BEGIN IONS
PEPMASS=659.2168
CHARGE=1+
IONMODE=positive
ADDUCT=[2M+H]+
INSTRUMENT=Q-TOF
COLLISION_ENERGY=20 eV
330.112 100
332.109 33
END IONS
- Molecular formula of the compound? C16H16ClN5O
